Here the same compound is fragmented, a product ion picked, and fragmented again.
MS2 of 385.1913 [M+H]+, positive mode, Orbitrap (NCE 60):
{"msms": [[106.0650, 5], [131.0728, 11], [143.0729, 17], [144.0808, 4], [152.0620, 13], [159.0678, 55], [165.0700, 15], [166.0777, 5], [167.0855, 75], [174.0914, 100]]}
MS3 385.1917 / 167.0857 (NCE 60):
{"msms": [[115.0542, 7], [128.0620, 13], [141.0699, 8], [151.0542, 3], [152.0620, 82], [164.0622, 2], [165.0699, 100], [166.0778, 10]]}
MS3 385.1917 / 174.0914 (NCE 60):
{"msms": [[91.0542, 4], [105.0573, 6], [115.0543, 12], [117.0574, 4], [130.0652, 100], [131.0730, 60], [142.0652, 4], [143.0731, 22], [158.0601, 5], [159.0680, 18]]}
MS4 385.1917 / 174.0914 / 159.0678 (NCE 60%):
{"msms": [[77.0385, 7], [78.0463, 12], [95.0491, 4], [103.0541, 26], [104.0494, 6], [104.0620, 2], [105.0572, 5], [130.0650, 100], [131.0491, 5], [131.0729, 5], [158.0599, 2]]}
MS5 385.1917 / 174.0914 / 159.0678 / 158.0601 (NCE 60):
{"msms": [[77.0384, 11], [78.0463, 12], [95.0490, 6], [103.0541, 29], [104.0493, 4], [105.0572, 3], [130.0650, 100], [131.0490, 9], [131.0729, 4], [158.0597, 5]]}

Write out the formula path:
C25H25N2O2+, minus C12H14N2O2 gives C13H11+
C25H25N2O2+, minus C14H13NO gives C11H12NO+, minus CH3 gives C10H9NO+, minus H gives C10H8NO+
- What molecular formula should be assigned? C25H24N2O2
- Connectivity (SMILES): COc1ccc2[nH]cc(CCNC(=O)C(c3ccccc3)c3ccccc3)c2c1
